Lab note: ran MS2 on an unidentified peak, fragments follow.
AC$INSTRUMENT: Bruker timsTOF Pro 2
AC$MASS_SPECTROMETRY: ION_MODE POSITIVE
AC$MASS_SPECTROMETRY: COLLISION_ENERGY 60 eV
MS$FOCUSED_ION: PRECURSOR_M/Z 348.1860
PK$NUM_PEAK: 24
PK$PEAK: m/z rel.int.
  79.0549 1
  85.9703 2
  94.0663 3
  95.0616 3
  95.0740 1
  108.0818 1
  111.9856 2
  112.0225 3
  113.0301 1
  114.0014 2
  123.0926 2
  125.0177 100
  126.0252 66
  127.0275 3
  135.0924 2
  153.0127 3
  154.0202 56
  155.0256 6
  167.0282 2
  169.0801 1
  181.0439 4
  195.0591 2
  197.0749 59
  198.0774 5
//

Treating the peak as [M+H]+ leaves a neutral of 348.1860 - 1.0073 = 347.1787 Da.
Formula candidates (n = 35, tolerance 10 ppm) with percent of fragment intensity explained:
C14H26FN5O2S -1.2 ppm, 99%
C17H25N5OS +2.1 ppm, 100%
C15H30N3O2PS -2.6 ppm, 99%
C16H30ClN3OS -3.1 ppm, 97%
Rather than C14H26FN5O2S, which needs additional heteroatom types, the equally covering C17H25N5OS is selected (+2.1 ppm, RDBE 8).
Sub-formulas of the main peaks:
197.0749 C9H13N2OS+, loss of C8H13N3
181.0439 C8H9N2OS+, loss of C9H17N3
126.0252 C5H6N2S+, loss of C12H20N3O
125.0177 C5H5N2S+, loss of C12H21N3O
95.0616 C5H7N2+, loss of C12H19N3OS
94.0663 C6H8N+, loss of C11H18N4OS
Pretty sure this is 3-(1-methyl-1H-pyrazol-4-yl)-N-[2-methyl-4-(2-methylpropyl)-1,3-thiazol-5-yl]pyrrolidine-1-carboxamide, C17H25N5OS, SMILES Cc1nc(CC(C)C)c(NC(=O)N2CCC(c3cnn(C)c3)C2)s1.
